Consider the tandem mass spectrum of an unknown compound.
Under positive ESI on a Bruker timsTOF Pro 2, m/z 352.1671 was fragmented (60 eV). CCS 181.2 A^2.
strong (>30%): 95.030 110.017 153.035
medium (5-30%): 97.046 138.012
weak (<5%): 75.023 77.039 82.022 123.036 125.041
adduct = [M+H]+
fragments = 153.035 C8H6FO2+; 97.046 C6H6F+; 95.030 C6H4F+; 82.022 C5H3F+; 75.023 C6H3+
formula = C17H22FN3O4
rdbe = 8
groups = amide, methoxy, tertiary amine, benzene ring, piperazine, aryl fluoride
smiles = Fc1ccc(OC)c(C(=O)N2CCN(C3(C(N)=O)CCOC3)CC2)c1
